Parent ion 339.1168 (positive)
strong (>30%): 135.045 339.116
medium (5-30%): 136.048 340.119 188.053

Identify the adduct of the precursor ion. [M+H]+
What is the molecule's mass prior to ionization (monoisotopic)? 338.1089
Provide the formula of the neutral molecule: C19H18N2O2S
Q: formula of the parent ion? C19H19N2O2S+
Top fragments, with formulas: 188.053 C11H10NS+, 135.045 C8H7O2+
How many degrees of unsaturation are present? 12
Substructure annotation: amide, methoxy, benzene ring, pyrrolidine, thiazole
Write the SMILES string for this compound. C1(c2nc3ccccc3s2)CCCN1C(=O)c1ccccc1OC
Instrument: Bruker timsTOF Pro 2
CE: 20 eV
Collision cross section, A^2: 175.4
